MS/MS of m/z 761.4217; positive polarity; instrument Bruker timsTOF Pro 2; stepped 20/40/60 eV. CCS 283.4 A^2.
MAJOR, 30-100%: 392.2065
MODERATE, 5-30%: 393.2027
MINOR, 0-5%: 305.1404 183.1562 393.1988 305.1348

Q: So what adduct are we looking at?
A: [2M+Na]+
Q: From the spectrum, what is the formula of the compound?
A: C20H27N5O2
Q: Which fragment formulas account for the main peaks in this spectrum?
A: 392.2065 C20H27N5NaO2+
Q: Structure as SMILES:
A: n1(-c2ccccc2)ncc(C(=O)NCC2(N3CCOCC3)CCCCC2)n1
